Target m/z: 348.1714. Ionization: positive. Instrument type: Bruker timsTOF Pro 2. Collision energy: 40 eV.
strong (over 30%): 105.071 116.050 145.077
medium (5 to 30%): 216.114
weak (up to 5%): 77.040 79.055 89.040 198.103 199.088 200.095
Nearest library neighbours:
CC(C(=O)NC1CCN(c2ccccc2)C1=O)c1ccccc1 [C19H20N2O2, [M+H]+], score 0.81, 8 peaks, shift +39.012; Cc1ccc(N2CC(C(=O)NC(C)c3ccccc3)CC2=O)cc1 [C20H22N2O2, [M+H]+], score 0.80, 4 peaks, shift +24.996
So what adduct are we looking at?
[M+H]+
Which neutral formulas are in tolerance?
C14H21N9S (+0.2 ppm), C21H21N3O2 (+2.2 ppm), C12H27ClFN3O5 (+5.2 ppm), C11H25N9S2 (-9.5 ppm); 52 CHNOPSFCl formulas within 10 ppm
Write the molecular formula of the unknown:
C21H21N3O2
Assign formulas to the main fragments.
216.114 C12H14N3O+, 199.088 C12H11N2O+, 145.077 C9H9N2+, 116.050 C8H6N+, 105.071 C8H9+
Compound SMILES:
Cc1ccccc1CC(=O)NC1CCN(Cc2ccc(C#N)cc2)C1=O
Chemical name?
N-{1-[(4-cyanophenyl)methyl]-2-oxopyrrolidin-3-yl}-2-(2-methylphenyl)acetamide
